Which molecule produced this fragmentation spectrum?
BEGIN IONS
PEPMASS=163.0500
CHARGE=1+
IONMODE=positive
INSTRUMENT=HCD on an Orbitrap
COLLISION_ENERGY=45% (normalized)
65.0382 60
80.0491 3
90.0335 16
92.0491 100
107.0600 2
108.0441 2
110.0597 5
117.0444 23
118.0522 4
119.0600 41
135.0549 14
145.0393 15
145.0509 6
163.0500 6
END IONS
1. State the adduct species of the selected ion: [M+H]+
2. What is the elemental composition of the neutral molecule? C8H6N2O2
3. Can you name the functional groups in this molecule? carboxylic acid, benzene ring, pyrazole
4. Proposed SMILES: O=C(O)c1cccc2[nH]ncc12
5. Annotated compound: 1H-Indazole-4-carboxylic Acid
